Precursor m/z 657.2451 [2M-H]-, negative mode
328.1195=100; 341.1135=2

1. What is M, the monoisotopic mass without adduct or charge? 329.1263
2. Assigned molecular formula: C18H19NO5
3. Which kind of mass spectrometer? Bruker timsTOF Pro 2
4. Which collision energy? 20 eV
5. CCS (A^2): 251.3
